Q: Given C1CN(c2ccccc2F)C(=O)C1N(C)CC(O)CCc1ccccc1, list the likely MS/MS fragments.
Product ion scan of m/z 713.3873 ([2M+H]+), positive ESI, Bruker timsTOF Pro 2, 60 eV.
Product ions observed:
+++ (above 30% of base peak) | 206.1540 [C13H20NO+], 339.1863 [C21H24FN2O+]
++ (5-30%) | 131.0869, 188.1453, 221.1087 [C12H14FN2O+]
Collision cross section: 258.6
